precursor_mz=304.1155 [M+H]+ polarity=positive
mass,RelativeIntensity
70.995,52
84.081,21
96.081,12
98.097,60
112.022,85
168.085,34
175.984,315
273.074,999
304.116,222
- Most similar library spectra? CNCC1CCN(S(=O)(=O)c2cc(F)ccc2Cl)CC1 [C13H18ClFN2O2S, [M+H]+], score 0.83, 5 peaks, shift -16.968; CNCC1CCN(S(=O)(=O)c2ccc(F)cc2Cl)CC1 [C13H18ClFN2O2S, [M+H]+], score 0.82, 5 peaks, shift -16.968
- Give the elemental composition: C12H21N3O2S2
- Major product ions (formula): 273.074 C11H17N2O2S2+, 175.984 C5H6NO2S2+, 112.022 C5H6NS+, 98.097 C6H12N+
- Characteristic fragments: 84.081 = tetrahydropyridinium (piperidine type)
- Present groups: secondary amine, sulfonamide, piperidine, thiazole
- Compound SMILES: CNCC1CCN(S(=O)(=O)c2sc(C)nc2C)CC1
- Instrument: Bruker timsTOF Pro 2
- Collision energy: stepped 20/40/60 eV
- Collision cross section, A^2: 167.6
